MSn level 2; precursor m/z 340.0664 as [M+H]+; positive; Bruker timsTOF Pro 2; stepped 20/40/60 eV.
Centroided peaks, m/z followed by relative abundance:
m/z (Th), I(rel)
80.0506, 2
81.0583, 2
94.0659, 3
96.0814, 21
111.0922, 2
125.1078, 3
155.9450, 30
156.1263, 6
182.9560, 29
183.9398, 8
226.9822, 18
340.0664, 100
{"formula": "C14H18BrN3O2", "smiles": "CN1CCC2OCCN(C(=O)c3ncccc3Br)C2C1"}
